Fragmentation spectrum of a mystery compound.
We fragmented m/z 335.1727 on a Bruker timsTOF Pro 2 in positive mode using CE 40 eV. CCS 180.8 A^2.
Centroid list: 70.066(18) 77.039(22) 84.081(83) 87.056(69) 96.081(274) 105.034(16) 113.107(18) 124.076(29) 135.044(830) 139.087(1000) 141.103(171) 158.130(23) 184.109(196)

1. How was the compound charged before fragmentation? [M+H]+
2. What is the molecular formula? C16H22N4O4
3. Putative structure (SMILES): NC(=O)CN1CCC(NC(=O)NCc2ccc3c(c2)OCO3)CC1
